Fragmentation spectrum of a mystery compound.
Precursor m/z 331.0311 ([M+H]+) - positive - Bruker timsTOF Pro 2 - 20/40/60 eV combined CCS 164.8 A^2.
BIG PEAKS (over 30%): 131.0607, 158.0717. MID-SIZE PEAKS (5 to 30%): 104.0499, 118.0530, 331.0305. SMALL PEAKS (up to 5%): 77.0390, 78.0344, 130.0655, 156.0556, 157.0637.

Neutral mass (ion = [M+H]+): 331.0311 - 1.0073 = 330.0238 Da.
Allowing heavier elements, C13H11BrN6 fits at +2.9 ppm (RDBE 11).
Can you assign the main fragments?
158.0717 C9H8N3+, loss of C4H4BrN3
157.0637 C9H7N3+, loss of C4H5BrN3
Pieces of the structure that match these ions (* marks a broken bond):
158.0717 *Cc1cccnc1-n1cccn1
157.0637 *Cc1cccnc1-n1cccn1
Conclusion: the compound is Brc1cncnc1NCc1cccnc1-n1cccn1, formula C13H11BrN6.
